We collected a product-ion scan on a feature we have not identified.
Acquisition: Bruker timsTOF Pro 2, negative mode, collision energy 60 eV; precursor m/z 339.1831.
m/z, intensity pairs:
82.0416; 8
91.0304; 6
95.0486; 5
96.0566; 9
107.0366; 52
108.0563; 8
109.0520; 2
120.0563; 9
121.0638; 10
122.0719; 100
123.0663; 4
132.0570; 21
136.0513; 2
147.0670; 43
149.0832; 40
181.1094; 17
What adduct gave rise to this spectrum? [M-H]-. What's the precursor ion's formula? C19H23N4O2-. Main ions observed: 181.1094 C8H13N4O-; 149.0832 C7H9N4-; 147.0670 C7H7N4-; 132.0570 C7H6N3-; 122.0719 C6H8N3-; 120.0563 C6H6N3-; 107.0366 C4H3N4-; 96.0566 C4H6N3-. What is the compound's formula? C19H24N4O2. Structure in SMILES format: COC1CC(c2nc(C)n[nH]2)N(C(=O)CCC=Cc2ccccc2)C1.
